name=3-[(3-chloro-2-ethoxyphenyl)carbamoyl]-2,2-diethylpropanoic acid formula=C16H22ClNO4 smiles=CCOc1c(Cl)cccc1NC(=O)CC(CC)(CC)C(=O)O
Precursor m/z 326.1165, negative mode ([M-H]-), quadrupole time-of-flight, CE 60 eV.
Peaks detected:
126.0324 3
140.9988 100
142.0065 60 C6H5ClNO-
167.9855 15 C7H3ClNO2-
Ion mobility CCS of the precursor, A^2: 173.5
